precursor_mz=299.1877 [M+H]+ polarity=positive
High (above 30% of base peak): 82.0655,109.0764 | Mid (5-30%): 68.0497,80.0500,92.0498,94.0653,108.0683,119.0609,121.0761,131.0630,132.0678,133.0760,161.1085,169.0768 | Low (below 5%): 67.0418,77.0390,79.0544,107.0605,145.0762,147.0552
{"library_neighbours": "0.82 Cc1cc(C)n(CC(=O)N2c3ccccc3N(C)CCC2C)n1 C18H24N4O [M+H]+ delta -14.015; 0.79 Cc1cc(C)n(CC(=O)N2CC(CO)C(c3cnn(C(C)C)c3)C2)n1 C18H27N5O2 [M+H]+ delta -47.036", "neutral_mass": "298.1794", "formula": "C17H22N4O", "fragments": "169.0768 C11H9N2+; 133.0760 C8H9N2+; 132.0678 C8H8N2+; 121.0761 C7H9N2+; 119.0609 C7H7N2+; 109.0764 C6H9N2+; 92.0498 C6H6N+; 68.0497 C4H6N+", "groups": "amide, aniline nitrogen, benzene ring, pyrrolidine, pyrazole", "name": "2-(3,5-dimethyl-1H-pyrazol-1-yl)-N-[2-(pyrrolidin-1-yl)phenyl]acetamide", "smiles": "Cc1cc(C)n(CC(=O)Nc2ccccc2N2CCCC2)n1", "instrument": "Bruker timsTOF Pro 2", "collision_energy": "60 eV", "ccs": "172.3"}
